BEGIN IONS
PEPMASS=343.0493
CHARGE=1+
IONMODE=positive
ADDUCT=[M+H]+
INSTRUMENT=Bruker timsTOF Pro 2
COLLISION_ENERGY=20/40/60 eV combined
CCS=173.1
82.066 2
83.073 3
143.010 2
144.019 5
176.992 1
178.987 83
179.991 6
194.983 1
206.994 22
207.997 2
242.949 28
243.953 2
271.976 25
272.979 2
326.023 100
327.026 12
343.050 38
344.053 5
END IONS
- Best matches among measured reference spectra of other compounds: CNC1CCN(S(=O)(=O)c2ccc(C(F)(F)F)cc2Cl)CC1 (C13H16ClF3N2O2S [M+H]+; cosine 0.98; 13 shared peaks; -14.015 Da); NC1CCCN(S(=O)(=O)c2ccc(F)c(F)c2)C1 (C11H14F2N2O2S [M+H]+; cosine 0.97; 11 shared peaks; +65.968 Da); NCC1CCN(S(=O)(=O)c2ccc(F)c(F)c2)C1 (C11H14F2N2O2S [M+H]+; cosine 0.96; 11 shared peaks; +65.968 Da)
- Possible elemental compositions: C12H14ClF3N2O2S (+1.1 ppm), C7H18Cl2FN4O4P (-1.9 ppm), C12H8F6N2O3 (-5.5 ppm), C10H7F5N4O4 (+9.6 ppm), C10H16ClFN4O2S2 (+9.6 ppm); 127 CHNOPSFCl formulas within 10 ppm
- Formula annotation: C12H14ClF3N2O2S
- What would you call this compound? 1-[2-chloro-4-(trifluoromethyl)benzenesulfonyl]piperidin-4-amine
- Can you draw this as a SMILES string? NC1CCN(S(=O)(=O)c2ccc(C(F)(F)F)cc2Cl)CC1
